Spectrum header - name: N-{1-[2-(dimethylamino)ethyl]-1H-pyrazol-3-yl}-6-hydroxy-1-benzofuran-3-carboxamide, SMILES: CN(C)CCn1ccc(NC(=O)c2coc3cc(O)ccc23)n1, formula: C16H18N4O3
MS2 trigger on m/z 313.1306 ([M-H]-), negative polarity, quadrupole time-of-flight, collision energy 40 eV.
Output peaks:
133.0293	999
105.0349	451
77.0402	193
89.0400	167
226.0620	53
227.0702	34
200.0600	29
212.0480	24
Collision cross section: 188.2
